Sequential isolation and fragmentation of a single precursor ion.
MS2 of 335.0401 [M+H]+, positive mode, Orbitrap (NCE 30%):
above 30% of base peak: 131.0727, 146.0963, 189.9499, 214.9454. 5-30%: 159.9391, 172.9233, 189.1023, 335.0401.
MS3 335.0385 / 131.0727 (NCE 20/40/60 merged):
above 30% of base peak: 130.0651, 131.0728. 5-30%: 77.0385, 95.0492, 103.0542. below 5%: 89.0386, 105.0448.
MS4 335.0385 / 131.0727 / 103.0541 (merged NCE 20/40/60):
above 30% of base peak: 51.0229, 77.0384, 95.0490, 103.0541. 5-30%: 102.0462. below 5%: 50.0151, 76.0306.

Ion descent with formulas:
C15H16BrN2O2+, minus C6H7BrNO2 gives C9H9N+, minus CH2N gives C8H7+
1. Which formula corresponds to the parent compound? C15H15BrN2O2
2. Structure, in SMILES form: Cc1cc(C)c(C=NNC(=O)c2ccc(Br)o2)c(C)c1
3. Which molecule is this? 5-bromo-N'-(mesitylmethylene)-2-furohydrazide
